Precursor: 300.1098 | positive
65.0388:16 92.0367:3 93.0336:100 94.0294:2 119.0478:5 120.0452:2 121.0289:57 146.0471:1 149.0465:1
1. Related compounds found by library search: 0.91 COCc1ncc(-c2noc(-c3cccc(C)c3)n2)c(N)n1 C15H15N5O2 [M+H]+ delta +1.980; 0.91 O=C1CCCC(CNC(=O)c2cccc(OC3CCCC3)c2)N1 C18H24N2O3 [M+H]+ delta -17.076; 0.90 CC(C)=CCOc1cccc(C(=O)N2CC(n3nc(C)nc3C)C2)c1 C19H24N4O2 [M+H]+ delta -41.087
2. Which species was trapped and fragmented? [M+H]+
3. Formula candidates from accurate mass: C14H13N5O3 (+2.3 ppm), C12H15F2N5S (+3.0 ppm), C13H17NO7 (+6.8 ppm), C11H17N5O3S (-9.0 ppm); 34 CHNOPSFCl formulas within 10 ppm
4. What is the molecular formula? C14H13N5O3
5. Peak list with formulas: 93.0336 C6H5O+; 92.0367 C5H4N2+; 65.0388 C5H5+
6. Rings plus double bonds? 11
7. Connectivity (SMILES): COCc1ncc(-c2noc(-c3cccc(O)c3)n2)c(N)n1
8. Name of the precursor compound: 3-{3-[4-amino-2-(methoxymethyl)pyrimidin-5-yl]-1,2,4-oxadiazol-5-yl}phenol
9. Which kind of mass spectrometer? Bruker timsTOF Pro 2
10. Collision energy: 60 eV
11. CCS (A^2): 168.6
